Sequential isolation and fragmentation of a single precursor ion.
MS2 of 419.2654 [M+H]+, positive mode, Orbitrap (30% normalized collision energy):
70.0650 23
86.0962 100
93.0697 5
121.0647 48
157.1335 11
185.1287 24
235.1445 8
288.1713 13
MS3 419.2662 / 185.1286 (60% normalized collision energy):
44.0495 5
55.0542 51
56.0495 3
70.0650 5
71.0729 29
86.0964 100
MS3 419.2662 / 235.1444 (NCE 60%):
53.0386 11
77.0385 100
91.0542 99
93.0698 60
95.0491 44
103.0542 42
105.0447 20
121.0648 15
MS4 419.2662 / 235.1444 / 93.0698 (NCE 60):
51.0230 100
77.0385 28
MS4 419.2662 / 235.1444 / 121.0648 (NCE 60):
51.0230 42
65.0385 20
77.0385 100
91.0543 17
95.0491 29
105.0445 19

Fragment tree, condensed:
C22H35N4O4+, minus C13H18N2O2 gives C9H17N2O2+
C22H35N4O4+, minus C9H16N2O2 gives C13H19N2O2+, minus C6H10N2O2 gives C7H9+
C22H35N4O4+, minus C9H16N2O2 gives C13H19N2O2+, minus C5H10N2O gives C8H9O+
So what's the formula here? C22H34N4O4
Class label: Carboxylic acids and derivatives / Amino acids, peptides, and analogues
Connectivity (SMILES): CC=CC=CC=CC(=O)N(C)C(C(=O)NC(C)C(=O)N1CCCC1C(N)=O)C(C)C
